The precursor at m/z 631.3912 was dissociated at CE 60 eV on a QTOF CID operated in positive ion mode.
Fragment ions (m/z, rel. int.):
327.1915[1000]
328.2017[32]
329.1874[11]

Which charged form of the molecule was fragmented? [2M+Na]+. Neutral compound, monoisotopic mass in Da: 304.2012. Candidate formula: C15H24N6O. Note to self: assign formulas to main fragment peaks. 327.1915 C15H24N6NaO+.
